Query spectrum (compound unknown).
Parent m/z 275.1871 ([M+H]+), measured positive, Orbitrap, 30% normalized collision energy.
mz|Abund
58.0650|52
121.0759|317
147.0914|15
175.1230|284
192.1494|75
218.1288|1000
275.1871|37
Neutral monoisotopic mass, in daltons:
274.1794
Which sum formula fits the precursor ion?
C15H23N4O+
Fragmentation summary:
218.1288 C12H16N3O+; 192.1494 C11H18N3+; 175.1230 C11H15N2+; 121.0759 C7H9N2+; 58.0650 C3H8N+
m/z 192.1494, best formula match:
C11H18N3+
Neutral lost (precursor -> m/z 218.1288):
C3H7N
Identify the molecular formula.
C15H22N4O
Rings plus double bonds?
7
Structural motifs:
urea; pyridine; piperidine
Proposed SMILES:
C1CC1NC(=O)NC1CCN(c2cccc(C)n2)CC1
